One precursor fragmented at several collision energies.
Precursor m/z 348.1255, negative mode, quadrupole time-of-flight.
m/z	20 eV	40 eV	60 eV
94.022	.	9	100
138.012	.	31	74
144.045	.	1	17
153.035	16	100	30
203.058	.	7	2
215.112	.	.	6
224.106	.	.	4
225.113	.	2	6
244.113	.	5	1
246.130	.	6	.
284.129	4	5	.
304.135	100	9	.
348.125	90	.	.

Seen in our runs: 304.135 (C17H19FNO3-) tops the low-energy scan, 94.022 (C6H3F-) tops the high-energy scan.
Give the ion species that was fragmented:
[M-H]-
Exercise: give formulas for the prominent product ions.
304.135 C17H19FNO3-, 153.035 C8H6FO2-, 138.012 C7H3FO2-, 94.022 C6H3F-
Formula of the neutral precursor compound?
C18H20FNO5
2D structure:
COC(=O)c1cc(F)cc(C(=O)N2C(C(=O)O)CC3CCCCC32)c1
